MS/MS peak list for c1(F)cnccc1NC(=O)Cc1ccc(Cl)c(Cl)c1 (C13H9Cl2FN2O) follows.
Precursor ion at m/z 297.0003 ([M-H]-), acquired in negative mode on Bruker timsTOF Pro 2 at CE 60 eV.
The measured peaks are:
intense (over 30%): 111.0354 | moderate (5 to 30%): 91.0287 119.0259 | faint (up to 5%): 184.9571
Ion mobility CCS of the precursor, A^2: 164.5
